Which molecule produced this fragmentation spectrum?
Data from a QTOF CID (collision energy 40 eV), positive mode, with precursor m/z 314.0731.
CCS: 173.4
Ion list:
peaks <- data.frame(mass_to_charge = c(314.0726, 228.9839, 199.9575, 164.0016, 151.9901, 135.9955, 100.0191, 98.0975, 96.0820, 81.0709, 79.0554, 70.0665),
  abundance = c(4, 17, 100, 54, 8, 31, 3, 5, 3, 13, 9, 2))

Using [M+H]+, the arithmetic 314.0731 - 1.0073 gives 313.0658 Da for M.
64 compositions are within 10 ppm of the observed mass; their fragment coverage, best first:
C8H13F2N5O4S +0.6 ppm, 100%
C13H16ClN3O2S +2.1 ppm, 100%
C12H16N3O3PS +2.6 ppm, 100%
C11H15N5O2S2 -2.9 ppm, 100%
Equal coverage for C13H16ClN3O2S and C11H15N5O2S2 in the MS/MS; the formula we report is C13H16ClN3O2S (+2.1 ppm, RDBE 7).
Identify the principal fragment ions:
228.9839 C8H6ClN2O2S+, loss of C5H11N
199.9575 C7H3ClNO2S+, loss of C6H14N2
135.9955 C7H3ClN+, loss of C6H14N2O2S
98.0975 C6H12N+, loss of C7H5ClN2O2S
96.0820 C6H10N+, loss of C7H7ClN2O2S
81.0709 C6H9+, loss of C7H8ClN3O2S
79.0554 C6H7+, loss of C7H10ClN3O2S
Here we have 2-chloro-4-cyano-N-{2-[(2R)-pyrrolidin-2-yl]ethyl}benzene-1-sulfonamide, C13H16ClN3O2S, whose SMILES is N#Cc1ccc(S(=O)(=O)NCCC2CCCN2)c(Cl)c1.
Exact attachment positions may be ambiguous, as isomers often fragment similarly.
